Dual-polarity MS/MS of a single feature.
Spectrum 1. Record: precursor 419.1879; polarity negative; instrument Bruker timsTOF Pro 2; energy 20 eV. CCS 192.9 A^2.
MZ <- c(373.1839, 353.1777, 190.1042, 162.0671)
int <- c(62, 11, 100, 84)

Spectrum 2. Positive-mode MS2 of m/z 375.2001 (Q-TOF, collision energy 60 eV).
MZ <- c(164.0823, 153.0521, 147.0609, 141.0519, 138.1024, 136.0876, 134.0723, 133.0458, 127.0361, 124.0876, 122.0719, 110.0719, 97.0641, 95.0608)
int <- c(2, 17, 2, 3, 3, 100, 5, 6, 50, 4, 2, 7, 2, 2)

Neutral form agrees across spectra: 374.1897 from 419.1879 as [M+HCOO]-; 374.1928 from 375.2001 as [M+H]+.
formula: C20H24F2N4O
fragments: from the [M+HCOO]- precursor, 373.1839 C20H23F2N4O-, 353.1777 C20H22FN4O-, 190.1042 C12H13FN-, 162.0671 C8H8N3O-
smiles: c1(F)c(F)cccc1C1(CNC(=O)C2CCc3nnc(C)n3C2)CCCC1
